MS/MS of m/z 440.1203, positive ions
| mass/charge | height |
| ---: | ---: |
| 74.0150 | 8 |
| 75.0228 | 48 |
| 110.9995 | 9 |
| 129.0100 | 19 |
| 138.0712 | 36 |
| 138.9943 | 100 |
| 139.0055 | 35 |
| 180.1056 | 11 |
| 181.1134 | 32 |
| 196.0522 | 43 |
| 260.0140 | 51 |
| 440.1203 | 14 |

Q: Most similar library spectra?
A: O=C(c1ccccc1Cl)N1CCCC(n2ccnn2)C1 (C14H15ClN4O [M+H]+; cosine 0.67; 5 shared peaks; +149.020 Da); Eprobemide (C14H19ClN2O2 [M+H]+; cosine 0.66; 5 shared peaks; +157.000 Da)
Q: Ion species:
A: [M+H]+
Q: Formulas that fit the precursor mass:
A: C20H23ClFN3O3S (-0.6 ppm), C20H20ClF6NO (-1.7 ppm), C12H27ClN3O10P (+1.7 ppm), C15H26ClF3NO6P (-1.9 ppm), C15H17F4N5O6 (+3.5 ppm); 123 CHNOPSFCl formulas within 5 ppm
Q: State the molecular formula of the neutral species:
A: C20H23ClFN3O3S
Q: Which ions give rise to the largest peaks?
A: 196.0522 C10H11ClNO+; 181.1134 C10H14FN2+; 138.9943 C7H4ClO+; 138.0712 C8H9FN+; 110.9995 C6H4Cl+; 75.0228 C6H3+
Q: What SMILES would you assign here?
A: O=C(NCCCS(=O)(=O)N1CCN(c2ccc(F)cc2)CC1)c1ccc(Cl)cc1
Q: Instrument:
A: Orbitrap ID-X, MSn scans merged into one pseudo-MS2
Q: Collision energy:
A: NCE 20/30/40/60 merged
